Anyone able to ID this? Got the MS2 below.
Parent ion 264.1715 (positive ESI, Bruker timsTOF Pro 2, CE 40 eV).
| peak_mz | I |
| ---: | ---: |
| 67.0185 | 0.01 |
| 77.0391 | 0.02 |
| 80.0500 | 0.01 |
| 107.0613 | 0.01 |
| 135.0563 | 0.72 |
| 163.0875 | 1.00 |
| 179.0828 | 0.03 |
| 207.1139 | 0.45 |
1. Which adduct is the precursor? [M+H]+
2. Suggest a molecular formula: C14H21N3O2
3. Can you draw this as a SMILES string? C(C)n1nc(C(=O)NC2CC2)c2c1C(C)OC(C)C2
